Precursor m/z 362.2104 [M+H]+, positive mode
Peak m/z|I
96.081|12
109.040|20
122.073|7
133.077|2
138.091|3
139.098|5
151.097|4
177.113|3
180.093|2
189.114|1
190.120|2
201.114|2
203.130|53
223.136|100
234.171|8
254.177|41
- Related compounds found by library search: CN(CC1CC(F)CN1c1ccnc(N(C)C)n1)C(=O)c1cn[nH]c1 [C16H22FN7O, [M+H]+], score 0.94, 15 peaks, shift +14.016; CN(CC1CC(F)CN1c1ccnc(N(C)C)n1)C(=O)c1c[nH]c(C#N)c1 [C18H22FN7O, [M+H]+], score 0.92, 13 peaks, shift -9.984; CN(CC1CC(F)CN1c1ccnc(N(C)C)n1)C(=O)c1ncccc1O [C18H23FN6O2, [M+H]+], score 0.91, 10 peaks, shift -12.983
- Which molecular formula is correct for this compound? C17H24FN7O
- Annotate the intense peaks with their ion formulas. 254.177 C12H21FN5+; 234.171 C12H20N5+; 223.136 C11H16FN4+; 109.040 C5H5N2O+; 96.081 C6H10N+
- Give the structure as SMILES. Cc1nc(C(=O)N(C)CC2CC(F)CN2c2ccnc(N(C)C)n2)c[nH]1
- Which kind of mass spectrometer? Bruker timsTOF Pro 2
- Collision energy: 40 eV
- CCS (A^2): 190.2
